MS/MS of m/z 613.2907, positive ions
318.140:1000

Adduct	[2M+Na]+
Formula	C12H20F3N3O2
Precursor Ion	C24H40F6N6NaO4+
Instrument	Bruker timsTOF Pro 2
Collision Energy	40 eV
Ccs	233.8
